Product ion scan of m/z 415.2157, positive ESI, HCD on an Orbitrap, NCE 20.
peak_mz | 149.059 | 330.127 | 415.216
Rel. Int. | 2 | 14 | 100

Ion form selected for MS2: [M+H]+. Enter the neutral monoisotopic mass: 414.2089. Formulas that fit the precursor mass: C19H34ClF3N2S (+0.2 ppm), C22H30N4O2S (-1.3 ppm), C14H32ClFN8OS (-2.0 ppm), C15H27FN10OS (+2.5 ppm), C18H32F2O8 (+4.6 ppm); 48 CHNOPSFCl formulas within 5 ppm. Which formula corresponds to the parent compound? C22H30N4O2S. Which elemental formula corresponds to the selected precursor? C22H31N4O2S+. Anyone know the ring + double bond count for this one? 10. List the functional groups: amide; tertiary amine; benzene ring; piperidine; piperazine; thiazole. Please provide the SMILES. CCOc1ccc(C(=O)N2CCN(c3nc(CN4CCCCC4)cs3)CC2)cc1. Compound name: 1-(4-ETHOXYBENZOYL)-4-{4-[(PIPERIDIN-1-YL)METHYL]-1,3-THIAZOL-2-YL}PIPERAZINE.
